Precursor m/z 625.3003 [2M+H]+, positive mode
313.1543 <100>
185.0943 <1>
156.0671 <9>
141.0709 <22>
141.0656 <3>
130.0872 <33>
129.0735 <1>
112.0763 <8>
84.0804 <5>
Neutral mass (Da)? 312.1474
What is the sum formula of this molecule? C18H20N2O3
Precursor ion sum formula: C36H41N4O6+
Write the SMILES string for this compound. CC1(C(=O)O)CCN(C(=O)NCc2ccc3ccccc3c2)C1
Which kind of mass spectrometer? Bruker timsTOF Pro 2
Collision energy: 20/40/60 eV combined
CCS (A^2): 241.6
